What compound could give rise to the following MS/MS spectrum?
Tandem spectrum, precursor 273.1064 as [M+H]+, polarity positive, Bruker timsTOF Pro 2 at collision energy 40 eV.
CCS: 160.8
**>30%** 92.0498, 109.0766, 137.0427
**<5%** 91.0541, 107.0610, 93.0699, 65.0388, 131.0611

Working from [M+H]+: M = 273.1064 - 1.0073 = 272.0991 Da.
Elemental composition C15H16N2OS (+2.9 ppm, RDBE 9), picked from 29 formulas within 10 ppm.
Fragment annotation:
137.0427 C8H9S+, loss of C7H8N2O
109.0766 C6H9N2+, loss of C9H8OS
107.0610 C6H7N2+, loss of C9H10OS
93.0699 C7H9+, loss of C8H8N2OS
92.0498 C6H6N+, loss of C9H11NOS
91.0541 C7H7+, loss of C8H10N2OS
Pretty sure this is 2-[(4-methylphenyl)sulfanyl]-N-[(pyridin-2-yl)methyl]acetamide, C15H16N2OS, SMILES Cc1ccc(SCC(=O)NCc2ccccn2)cc1.
